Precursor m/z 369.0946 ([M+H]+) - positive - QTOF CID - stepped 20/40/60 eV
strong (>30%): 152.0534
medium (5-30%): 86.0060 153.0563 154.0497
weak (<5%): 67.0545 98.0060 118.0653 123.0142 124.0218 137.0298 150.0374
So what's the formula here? C16H20N2O4S2. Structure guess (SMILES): COc1cc(OC)cc(S(=O)(=O)NC2(c3nccs3)CCCC2)c1.
